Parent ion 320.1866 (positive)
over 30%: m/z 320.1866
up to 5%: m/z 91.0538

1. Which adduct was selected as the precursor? [M+H]+
2. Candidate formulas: C11H22F5N5 (-0.7 ppm), C11H25N7O2S (+0.9 ppm), C19H21N5 (-1.2 ppm), C16H30FNS2 (-3.3 ppm), C8H23F2N7O4 (+4.3 ppm); 9 CHNOPSFCl formulas within 5 ppm
3. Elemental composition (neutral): C19H21N5
4. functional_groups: benzene ring; pyrrolidine; pyrimidine
5. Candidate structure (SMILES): Cc1ccc(-c2nc3nc4c(c(N5CCCC5)n3n2)CCC4)cc1
6. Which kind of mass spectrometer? Orbitrap ID-X
7. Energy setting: NCE 20%
